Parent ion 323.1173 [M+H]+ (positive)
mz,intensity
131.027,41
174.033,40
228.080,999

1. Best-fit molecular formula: C14H18N4O3S
2. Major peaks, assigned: 228.080 C9H14N3O2S+, 174.033 C5H8N3O2S+
3. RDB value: 8
4. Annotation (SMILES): Cn1cnc(S(=O)(=O)N2CCCC(Oc3ccncc3)C2)c1
5. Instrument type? Orbitrap ID-X
6. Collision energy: NCE 20
